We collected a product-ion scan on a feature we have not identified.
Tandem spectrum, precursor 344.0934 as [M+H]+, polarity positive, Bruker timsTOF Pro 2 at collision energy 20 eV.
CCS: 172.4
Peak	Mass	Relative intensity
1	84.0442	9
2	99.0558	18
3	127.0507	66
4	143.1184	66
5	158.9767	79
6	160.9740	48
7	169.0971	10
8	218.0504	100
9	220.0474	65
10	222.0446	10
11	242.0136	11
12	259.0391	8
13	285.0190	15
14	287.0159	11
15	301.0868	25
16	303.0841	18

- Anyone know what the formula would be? C15H19Cl2N3O2
- Compound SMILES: CC(C)N(Cc1ccc(Cl)c(Cl)c1)C(=O)C1(NC(N)=O)CC1
